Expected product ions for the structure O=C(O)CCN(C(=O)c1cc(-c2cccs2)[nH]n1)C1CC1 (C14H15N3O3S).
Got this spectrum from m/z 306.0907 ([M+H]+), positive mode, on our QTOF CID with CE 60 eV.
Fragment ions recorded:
strong (>30%): 77.039 97.012 121.012 122.007
medium (5-30%): 68.980 70.066 [C4H8N+] 78.034 [C5H4N+] 84.003 [C4H4S+] 94.996 105.034 177.013 [C8H5N2OS+]
weak (<5%): 99.007 [C4H3O3+] 124.003 149.018 [C7H5N2S+]
